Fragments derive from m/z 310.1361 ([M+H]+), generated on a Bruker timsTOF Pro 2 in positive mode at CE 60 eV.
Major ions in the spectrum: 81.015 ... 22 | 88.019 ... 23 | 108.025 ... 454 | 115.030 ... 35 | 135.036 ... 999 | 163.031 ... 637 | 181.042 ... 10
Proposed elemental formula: C18H16FN3O. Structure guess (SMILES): O=C(c1c(F)ccc2[nH]cnc12)N1CCC(c2ccccc2)C1.
